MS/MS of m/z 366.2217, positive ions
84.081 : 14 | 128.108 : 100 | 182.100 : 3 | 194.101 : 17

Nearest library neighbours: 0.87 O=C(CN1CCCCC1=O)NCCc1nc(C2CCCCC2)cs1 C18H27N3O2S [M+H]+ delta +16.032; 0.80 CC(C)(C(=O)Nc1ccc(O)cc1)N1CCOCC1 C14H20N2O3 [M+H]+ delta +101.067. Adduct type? [M+H]+. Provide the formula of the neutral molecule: C19H31N3O2S. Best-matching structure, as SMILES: CC(C)(C(=O)NCCc1nc(C2CCCCC2)cs1)N1CCOCC1. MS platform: Bruker timsTOF Pro 2. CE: 60 eV. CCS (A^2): 192.8.
